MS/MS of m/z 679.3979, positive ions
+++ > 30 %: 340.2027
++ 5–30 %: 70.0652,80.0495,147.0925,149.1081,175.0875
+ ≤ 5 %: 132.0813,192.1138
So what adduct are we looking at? [2M+H]+
So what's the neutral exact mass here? 339.1947
Assigned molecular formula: C20H25N3O2
Report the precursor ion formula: C40H51N6O4+
Label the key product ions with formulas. 340.2027 C20H26N3O2+, 192.1138 C10H14N3O+, 175.0875 C10H11N2O+, 149.1081 C9H13N2+, 147.0925 C9H11N2+, 132.0813 C9H10N+, 80.0495 C5H6N+, 70.0652 C4H8N+
Telltale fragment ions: 70.0652 = pyrrolinium (proline/pyrrolidine immonium)
2D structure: CC(CCc1ccc(O)cc1)NC(=O)N1CCCC1c1ccncc1
Instrument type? Bruker timsTOF Pro 2
Energy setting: 60 eV
Collision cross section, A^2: 252.7
